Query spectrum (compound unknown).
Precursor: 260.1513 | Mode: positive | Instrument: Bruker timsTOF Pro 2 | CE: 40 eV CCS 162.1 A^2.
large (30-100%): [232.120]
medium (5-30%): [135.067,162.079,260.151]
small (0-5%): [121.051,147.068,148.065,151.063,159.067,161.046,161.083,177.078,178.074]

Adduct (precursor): [M+H]+
Best-fit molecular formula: C13H17N5O
Annotated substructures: aniline nitrogen, morpholine, pyrazole, pyrimidine
Structure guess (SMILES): c1nc(N2CCOC(C3CCC3)C2)c2cn[nH]c2n1
